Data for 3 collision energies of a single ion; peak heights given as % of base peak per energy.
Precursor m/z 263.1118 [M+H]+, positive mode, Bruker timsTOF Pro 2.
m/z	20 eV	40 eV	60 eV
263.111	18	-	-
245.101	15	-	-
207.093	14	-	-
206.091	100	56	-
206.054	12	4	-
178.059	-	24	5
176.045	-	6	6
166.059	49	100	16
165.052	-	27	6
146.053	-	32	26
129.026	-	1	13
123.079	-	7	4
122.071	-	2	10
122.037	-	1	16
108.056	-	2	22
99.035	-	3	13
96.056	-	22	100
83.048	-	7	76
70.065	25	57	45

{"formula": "C10H13F3N4O", "smiles": "O=C(CNC1CC1)Nc1ccn(CC(F)(F)F)n1"}
